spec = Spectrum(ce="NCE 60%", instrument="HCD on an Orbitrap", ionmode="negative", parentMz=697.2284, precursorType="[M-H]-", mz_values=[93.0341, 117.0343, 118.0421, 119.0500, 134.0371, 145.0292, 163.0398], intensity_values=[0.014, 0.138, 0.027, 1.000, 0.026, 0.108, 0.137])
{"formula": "C39H38O12", "smiles": "COc1cc(C(O)C(COC(=O)C=Cc2ccc(O)cc2)Oc2c(OC)cc(C=CCOC(=O)C=Cc3ccc(O)cc3)cc2OC)ccc1O", "name": "Dadahol A", "reported_from": "Artocarpus lacucha, Artocarpus dadah"}
